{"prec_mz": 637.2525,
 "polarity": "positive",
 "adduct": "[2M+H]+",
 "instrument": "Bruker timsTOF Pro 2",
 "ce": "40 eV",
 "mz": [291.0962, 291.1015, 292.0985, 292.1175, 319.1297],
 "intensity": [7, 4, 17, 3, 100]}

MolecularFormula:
C16H18N2O5
Which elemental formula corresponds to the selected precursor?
C32H37N4O10+
Give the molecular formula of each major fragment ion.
319.1297 C16H19N2O5+; 291.0962 C14H15N2O5+
Tentative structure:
Cc1cc(OCC(=O)O)ccc1NC(=O)Cc1c(C)noc1C
